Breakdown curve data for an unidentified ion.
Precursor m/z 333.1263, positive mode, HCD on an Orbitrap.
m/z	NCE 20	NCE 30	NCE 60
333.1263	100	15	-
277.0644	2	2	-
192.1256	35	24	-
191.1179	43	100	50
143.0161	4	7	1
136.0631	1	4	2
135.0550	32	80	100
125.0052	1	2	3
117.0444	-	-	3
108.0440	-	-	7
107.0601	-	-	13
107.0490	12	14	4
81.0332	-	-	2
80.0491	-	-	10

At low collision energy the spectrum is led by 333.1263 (C17H21N2O3S+); at high energy, 135.0550 (C7H7N2O+) takes over.
Adduct: [M+H]+
Fragments: 192.1256 C11H16N2O+; 191.1179 C11H15N2O+; 135.0550 C7H7N2O+; 107.0601 C6H7N2+; 107.0490 C7H7O+
Formula: C17H20N2O3S
Smiles: CCCCOc1ccc(C=NNS(=O)(=O)c2ccccc2)cc1
